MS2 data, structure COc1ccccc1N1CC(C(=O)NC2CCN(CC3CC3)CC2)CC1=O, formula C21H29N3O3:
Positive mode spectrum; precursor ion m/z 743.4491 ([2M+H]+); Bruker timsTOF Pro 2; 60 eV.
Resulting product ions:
intense: 372.2285 [C21H30N3O3+]
moderate: 138.1291 [C9H16N+]
faint: 136.0766 [C8H10NO+] 235.1080 [C12H15N2O3+] 319.1823
Collision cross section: 275.8
